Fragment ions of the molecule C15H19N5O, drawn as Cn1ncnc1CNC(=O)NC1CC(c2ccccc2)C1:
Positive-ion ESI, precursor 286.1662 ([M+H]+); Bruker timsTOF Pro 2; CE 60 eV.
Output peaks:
84.056 100 C3H6N3+
91.055 37 C7H7+
96.056 88 C4H6N3+
113.082 5 C4H9N4+
115.055 9 C9H7+
116.062 8 C9H8+
129.070 3 C10H9+
131.086 4 C10H11+
